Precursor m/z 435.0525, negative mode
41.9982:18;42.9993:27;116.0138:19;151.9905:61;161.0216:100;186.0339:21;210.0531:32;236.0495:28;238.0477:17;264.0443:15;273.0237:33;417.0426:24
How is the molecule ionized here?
[M-H]-
Molecular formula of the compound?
C19H13BClF3N2O4
Assigned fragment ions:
417.0426 C19H10BClF3N2O3-; 151.9905 C7H3ClNO-; 41.9982 CNO-
Structure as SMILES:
O=C(Nc1ccc(Cl)cc1B(O)O)c1ccc(Oc2ccc(C(F)(F)F)cc2)nc1
Compound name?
HSL-IN-1
Which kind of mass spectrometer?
Orbitrap ID-X
Energy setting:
NCE 60%
